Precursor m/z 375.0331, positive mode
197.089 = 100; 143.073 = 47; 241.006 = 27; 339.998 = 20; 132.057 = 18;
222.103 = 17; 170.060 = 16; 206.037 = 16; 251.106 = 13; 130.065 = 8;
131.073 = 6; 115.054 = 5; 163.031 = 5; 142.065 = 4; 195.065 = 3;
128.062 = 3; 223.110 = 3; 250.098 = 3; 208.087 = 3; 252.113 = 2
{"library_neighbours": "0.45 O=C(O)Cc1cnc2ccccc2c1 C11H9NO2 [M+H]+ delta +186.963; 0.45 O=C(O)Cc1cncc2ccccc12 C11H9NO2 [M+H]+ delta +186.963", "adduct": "[M+NH4]+", "formula": "C12H14Cl2FNO4S", "class": "Benzenesulfonyl compounds", "groups": "amide, sulfone, alcohol, benzene ring", "smiles": "C(CF)(NC(=O)C(Cl)Cl)C(O)c1ccc(S(C)(=O)=O)cc1", "name": "Florfenicol", "instrument": "Orbitrap ID-X", "collision_energy": "NCE 15/20/60 merged"}
